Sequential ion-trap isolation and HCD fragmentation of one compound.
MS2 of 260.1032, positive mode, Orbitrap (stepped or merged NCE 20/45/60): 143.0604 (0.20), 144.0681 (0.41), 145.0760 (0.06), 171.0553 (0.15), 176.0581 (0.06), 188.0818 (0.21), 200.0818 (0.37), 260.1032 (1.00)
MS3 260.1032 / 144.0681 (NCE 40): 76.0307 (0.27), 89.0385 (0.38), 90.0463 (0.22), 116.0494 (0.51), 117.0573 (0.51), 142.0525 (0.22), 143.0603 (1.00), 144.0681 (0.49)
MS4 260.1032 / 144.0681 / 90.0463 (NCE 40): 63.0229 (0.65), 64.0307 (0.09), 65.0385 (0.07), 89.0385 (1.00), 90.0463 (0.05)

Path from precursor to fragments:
C13H14N3O3+, minus C4H6NO3 gives C9H8N2+, minus C2H2N2 gives C7H6+
Q: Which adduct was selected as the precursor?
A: [M+H]+
Q: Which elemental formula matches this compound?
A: C13H13N3O3
Q: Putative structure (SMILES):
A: c1ccc(C(=O)NCCC(=O)O)cc1-n1ccnc1
